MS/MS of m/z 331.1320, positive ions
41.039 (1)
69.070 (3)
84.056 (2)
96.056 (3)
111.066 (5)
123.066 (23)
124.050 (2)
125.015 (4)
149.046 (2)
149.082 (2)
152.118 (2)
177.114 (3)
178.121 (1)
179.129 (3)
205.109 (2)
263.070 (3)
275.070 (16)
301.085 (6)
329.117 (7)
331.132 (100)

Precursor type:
[M+H]+
So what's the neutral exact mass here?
330.1247
Formulas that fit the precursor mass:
C17H19ClN4O (0.0 ppm), C12H19ClF4N4 (+3.9 ppm), C20H17F3O (+4.8 ppm); 31 CHNOPSFCl formulas within 5 ppm
Proposed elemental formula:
C17H19ClN4O
Output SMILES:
O=C(Cc1ccc(Cl)cc1)Nc1cnc(N2CCCCC2)nc1
Which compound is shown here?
2-(4-CHLOROPHENYL)-N-[2-(PIPERIDIN-1-YL)PYRIMIDIN-5-YL]ACETAMIDE
Which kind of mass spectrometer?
Orbitrap ID-X
CE:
NCE 20/60 merged
